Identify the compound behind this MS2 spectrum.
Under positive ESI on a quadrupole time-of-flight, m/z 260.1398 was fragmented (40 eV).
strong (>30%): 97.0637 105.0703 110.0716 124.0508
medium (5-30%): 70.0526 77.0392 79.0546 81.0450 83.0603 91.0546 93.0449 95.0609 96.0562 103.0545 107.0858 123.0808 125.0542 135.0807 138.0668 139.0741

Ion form [M+H]+; neutral M computed as 260.1398 - 1.0073 = 259.1325.
My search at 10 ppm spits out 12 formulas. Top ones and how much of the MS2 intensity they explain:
C7H17N9S -0.9 ppm, 52%
C14H17N3O2 +1.7 ppm, 98%
C11H18FN3O3 -2.7 ppm, 96%
C9H18ClN7 +5.0 ppm, 91%
C7H14FN9O +7.7 ppm, 98%
Result: C14H17N3O2 (+1.7 ppm, RDBE 8). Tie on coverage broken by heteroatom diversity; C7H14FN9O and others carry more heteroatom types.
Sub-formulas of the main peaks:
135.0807 C9H11O+, loss of C5H7N3O
124.0508 C5H6N3O+, loss of C9H12O
110.0716 C5H8N3+, loss of C9H10O2
105.0703 C8H9+, loss of C6H9N3O2
103.0545 C8H7+, loss of C6H11N3O2
96.0562 C4H6N3+, loss of C10H12O2
91.0546 C7H7+, loss of C7H11N3O2
81.0450 C4H5N2+, loss of C10H13NO2
79.0546 C6H7+, loss of C8H11N3O2
The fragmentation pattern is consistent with Cc1cc(C)cc(OCC(=O)Nc2c[nH]nc2C)c1, formula C14H17N3O2.
